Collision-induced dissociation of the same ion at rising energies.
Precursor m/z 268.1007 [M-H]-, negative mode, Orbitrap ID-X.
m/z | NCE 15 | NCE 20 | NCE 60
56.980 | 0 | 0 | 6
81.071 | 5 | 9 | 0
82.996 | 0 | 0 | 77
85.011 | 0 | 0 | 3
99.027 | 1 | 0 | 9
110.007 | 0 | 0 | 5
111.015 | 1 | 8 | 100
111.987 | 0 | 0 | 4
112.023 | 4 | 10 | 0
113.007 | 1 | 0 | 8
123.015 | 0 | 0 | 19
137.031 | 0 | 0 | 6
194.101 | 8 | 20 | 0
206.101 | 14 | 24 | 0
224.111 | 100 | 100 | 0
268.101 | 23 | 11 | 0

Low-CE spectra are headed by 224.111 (C12H18NOS-); high-CE spectra are headed by 111.015 (C5H5NS-).
Best-fit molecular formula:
C13H19NO3S
Report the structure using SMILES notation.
O=C(O)c1sccc1CN1CCCCCC1CO
